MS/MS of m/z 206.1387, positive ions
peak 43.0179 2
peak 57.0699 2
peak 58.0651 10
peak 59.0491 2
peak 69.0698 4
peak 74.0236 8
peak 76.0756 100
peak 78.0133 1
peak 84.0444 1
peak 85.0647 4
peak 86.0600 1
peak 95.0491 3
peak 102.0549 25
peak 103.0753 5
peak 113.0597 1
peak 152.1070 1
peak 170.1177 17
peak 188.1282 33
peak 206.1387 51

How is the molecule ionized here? [M+H]+
Possible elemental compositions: C9H19NO4 (+0.1 ppm)
Molecular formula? C9H19NO4
Assigned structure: CC(C)(CO)C(O)C(=O)NCCCO
MS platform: Orbitrap ID-X
Energy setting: 20% (normalized)
